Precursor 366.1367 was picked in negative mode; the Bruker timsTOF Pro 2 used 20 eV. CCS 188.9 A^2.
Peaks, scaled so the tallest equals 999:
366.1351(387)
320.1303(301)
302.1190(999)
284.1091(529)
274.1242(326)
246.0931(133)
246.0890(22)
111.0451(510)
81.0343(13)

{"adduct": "[M+HCOO]-", "formula": "C17H20FNO4", "smiles": "O=C(NC1CC(c2ccccc2F)C1)C1=CC(O)C(O)C(O)C1"}
